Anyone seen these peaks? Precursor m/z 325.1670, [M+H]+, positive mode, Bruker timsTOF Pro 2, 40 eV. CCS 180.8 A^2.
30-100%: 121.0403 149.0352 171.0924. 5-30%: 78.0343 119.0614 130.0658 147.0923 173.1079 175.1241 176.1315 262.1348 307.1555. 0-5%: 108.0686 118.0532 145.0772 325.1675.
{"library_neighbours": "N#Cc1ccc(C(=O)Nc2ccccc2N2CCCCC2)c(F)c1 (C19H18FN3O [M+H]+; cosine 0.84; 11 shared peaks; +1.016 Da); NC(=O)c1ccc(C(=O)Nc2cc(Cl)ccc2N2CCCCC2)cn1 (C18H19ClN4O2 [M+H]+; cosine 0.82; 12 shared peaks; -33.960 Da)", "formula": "C18H20N4O2", "fragments": "171.0924 C11H11N2+; 149.0352 C7H5N2O2+; 121.0403 C6H5N2O+", "name": "N5-[2-(piperidin-1-yl)phenyl]pyridine-2,5-dicarboxamide", "smiles": "c1ccc(N2CCCCC2)c(NC(=O)c2ccc(C(N)=O)nc2)c1"}
